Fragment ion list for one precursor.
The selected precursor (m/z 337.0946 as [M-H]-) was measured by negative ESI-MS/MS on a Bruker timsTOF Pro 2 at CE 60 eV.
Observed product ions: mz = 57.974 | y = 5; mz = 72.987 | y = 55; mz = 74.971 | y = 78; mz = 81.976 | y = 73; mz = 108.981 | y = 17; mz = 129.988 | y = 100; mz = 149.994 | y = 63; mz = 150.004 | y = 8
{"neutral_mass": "338.1013", "precursor_ion": "C15H15F2N4OS-", "fragments": "149.994 C3H2F2N3S-; 129.988 C3HFN3S-", "formula": "C15H16F2N4OS", "rdbe": "9", "groups": "urea; benzene ring", "smiles": "O=C(NCC1CCCc2ccccc21)Nc1nnc(C(F)F)s1", "name": "3-[5-(difluoromethyl)-1,3,4-thiadiazol-2-yl]-1-[(1,2,3,4-tetrahydronaphthalen-1-yl)methyl]urea"}
